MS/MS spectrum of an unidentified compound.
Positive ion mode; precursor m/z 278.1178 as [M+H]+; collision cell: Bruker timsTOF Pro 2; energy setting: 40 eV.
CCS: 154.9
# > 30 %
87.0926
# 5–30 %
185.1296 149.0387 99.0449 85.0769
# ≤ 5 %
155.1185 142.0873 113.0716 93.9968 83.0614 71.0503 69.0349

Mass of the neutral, [M+H]+ basis: 278.1178 - 1.0073 = 277.1105 Da
Considering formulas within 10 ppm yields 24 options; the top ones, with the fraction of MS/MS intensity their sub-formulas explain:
C9H17FN5O2P +0.5 ppm, 22%
C8H13F2N7O2 +2.3 ppm, 26%
C10H19N3O4S +3.2 ppm, 32%
Assigning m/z 185.1296 as C9H17N2O2+ works for C10H19N3O4S; the same peak has no subformula in C8H13F2N7O2.
Since C10H19N3O4S explains more fragment intensity than any rival, it was chosen (+3.2 ppm, RDBE 3).
Taking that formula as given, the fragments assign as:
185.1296 C9H17N2O2+, loss of CH3NO2S
155.1185 C8H15N2O+, loss of C2H5NO3S
149.0387 C4H9N2O2S+, loss of C6H11NO2
113.0716 C5H9N2O+, loss of C5H11NO3S
99.0449 C5H7O2+, loss of C5H13N3O2S
87.0926 C4H11N2+, loss of C6H9NO4S
85.0769 C4H9N2+, loss of C6H11NO4S
83.0614 C4H7N2+, loss of C6H13NO4S
71.0503 C4H7O+, loss of C6H13N3O3S
Structure: CNS(=O)(=O)N1CCN(C(=O)C2CCOC2)CC1 (C10H19N3O4S).
